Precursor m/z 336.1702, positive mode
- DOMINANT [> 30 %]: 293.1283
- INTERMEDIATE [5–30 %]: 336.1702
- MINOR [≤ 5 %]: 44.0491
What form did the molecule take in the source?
[M+H]+
What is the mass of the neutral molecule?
335.1634
MolecularFormula:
C20H21N3O2
Can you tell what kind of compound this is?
Indoles and derivatives / N-alkylindoles
Structure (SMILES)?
CN1CCc2c(c3ccccc3n2Cc2ccc(C(=O)NO)cc2)C1
Name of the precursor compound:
Tubastatin A
Which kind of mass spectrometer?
Orbitrap ID-X
Which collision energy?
NCE 15
